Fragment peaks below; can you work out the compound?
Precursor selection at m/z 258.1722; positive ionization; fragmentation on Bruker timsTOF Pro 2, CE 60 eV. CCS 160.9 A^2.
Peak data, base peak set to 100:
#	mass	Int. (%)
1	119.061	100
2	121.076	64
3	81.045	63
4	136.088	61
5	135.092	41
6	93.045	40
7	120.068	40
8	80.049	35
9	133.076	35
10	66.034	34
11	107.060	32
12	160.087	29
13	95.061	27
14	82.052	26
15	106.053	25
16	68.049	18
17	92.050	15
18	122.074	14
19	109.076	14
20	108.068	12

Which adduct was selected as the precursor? [M+H]+. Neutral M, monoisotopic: 257.1640. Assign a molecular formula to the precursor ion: C14H20N5+. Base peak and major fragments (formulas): 136.088 C7H10N3+, 135.092 C8H11N2+, 121.076 C7H9N2+, 119.061 C7H7N2+, 81.045 C4H5N2+. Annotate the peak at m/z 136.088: C7H10N3+. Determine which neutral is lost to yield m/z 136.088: C7H10N2. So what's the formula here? C14H19N5. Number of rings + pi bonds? 8. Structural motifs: aniline nitrogen; imidazole; pyrimidine. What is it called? N-({5H,6H,7H,8H-imidazo[1,2-a]pyridin-6-yl}methyl)-N,6-dimethylpyrimidin-4-amine. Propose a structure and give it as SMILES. n12ccnc1CCC(CN(C)c1cc(C)ncn1)C2.
